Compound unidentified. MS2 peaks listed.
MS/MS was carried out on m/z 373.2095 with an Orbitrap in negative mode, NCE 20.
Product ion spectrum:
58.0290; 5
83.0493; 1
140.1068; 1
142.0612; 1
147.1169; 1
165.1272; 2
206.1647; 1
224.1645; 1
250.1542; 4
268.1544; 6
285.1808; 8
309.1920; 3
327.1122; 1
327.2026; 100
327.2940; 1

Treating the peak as [M+HCOO]- leaves a neutral of 373.2095 - 44.9982 = 328.2113 Da.
8 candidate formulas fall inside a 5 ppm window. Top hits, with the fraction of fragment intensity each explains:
C15H28N4O4 +0.7 ppm, 97%
C13H30F2N4OS +1.4 ppm, 92%
C10H29ClN8O2 +3.3 ppm, 94%
C9H29N8O3P +3.9 ppm, 97%
C16H29FN4S +4.9 ppm, 93%
Equal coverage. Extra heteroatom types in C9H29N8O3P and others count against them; C15H28N4O4 stands (+0.7 ppm, RDBE 4).
Peak-by-peak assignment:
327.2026 C15H27N4O4-, loss of formic acid from the adduct (CH2O2)
268.1544 C14H22NO4-, loss of C2H7N3O2
Fragment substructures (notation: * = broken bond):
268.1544 *C1CC(C(=O)O)C(O)C1C(NC(C)=O)C(CC)CC
The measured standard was Peramivir (C15H28N4O4), SMILES CCC(CC)C(NC(C)=O)C1C(N=C(N)N)CC(C(=O)O)C1O.
